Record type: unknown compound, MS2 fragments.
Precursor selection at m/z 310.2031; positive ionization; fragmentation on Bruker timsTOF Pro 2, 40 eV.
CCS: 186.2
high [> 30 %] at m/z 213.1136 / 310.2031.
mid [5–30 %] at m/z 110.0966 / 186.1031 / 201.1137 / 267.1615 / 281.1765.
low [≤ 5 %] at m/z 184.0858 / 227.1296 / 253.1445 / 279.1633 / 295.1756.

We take [M+H]+, so the intact neutral weighs 310.2031 - 1.0073 = 309.1958 Da.
A 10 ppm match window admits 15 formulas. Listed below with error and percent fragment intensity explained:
C18H23N5 +1.5 ppm, 93%
C14H28FNO5 +2.2 ppm, 47%
C10H27N7O2S +3.7 ppm, 54%
With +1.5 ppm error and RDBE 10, C18H23N5 fits the fragments better than the alternatives.
My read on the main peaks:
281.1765 C17H21N4+, loss of CH3N
267.1615 C16H19N4+, loss of C2H5N
213.1136 C12H13N4+, loss of C6H11N
201.1137 C11H13N4+, loss of C7H11N
186.1031 C11H12N3+, loss of C7H12N2
110.0966 C7H12N+, loss of C11H12N4
Observed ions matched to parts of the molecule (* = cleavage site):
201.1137 *c1cc(N2CCC3(CCNC3)C2)nc(*)n1
186.1031 *c1cc(CC)nc(-c2ccncc2)n1
110.0966 *CCC1(C*)CCNC1
What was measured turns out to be CCc1cc(N2CCC3(CCNC3)C2)nc(-c2ccncc2)n1, i.e. C18H23N5.
Stereochemistry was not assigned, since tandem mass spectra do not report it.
